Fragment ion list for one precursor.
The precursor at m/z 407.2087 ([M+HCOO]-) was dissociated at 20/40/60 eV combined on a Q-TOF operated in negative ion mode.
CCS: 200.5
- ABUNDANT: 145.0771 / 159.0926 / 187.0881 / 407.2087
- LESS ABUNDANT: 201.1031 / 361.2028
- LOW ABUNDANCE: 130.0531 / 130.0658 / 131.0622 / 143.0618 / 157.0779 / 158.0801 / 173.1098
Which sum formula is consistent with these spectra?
C22H26N4O
Key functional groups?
alcohol, benzene ring, imidazole
Proposed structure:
CCCc1nc2ccccc2n1CC(O)Cn1cnc2cc(C)c(C)cc21
